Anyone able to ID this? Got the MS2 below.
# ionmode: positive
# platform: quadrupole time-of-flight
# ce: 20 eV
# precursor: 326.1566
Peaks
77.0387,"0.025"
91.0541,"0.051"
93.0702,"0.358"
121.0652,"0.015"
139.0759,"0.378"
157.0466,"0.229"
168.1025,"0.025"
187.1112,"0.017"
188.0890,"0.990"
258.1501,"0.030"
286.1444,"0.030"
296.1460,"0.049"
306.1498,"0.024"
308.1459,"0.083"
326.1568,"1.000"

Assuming [M+H]+, what neutral mass results? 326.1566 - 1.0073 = 325.1493 Da.
10 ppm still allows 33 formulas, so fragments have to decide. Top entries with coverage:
C10H21F2N7OS -1.0 ppm, 99%
C17H21F2NO3 +1.1 ppm, 98%
C12H19N7O4 -1.6 ppm, 96%
Both C17H21F2NO3 and C10H21F2N7OS annotate the same product ions, yet the formula is C17H21F2NO3 (+1.1 ppm, RDBE 7).
Interpretation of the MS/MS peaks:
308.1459 C17H20F2NO2+, loss of water (H2O)
188.0890 C9H12F2NO+, loss of C8H10O2
157.0466 C8H7F2O+, loss of C9H15NO2
93.0702 C7H9+, loss of C10H13F2NO3
91.0541 C7H7+, loss of C10H15F2NO3; benzyl/tropylium
Substructures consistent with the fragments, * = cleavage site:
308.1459 *CCC1(CC*)CC1C(=O)N(C)Cc1cccc(OC(F)F)c1
188.0890 *N(C)Cc1cccc(OC(F)F)c1
157.0466 *Cc1cccc(OC(F)F)c1
93.0702 *Cc1cccc(*)c1
Spectrum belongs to N-{[3-(difluoromethoxy)phenyl]methyl}-N-methyl-6-oxaspiro[2.5]octane-1-carboxamide (C17H21F2NO3); structure given as CN(Cc1cccc(OC(F)F)c1)C(=O)C1CC12CCOCC2.
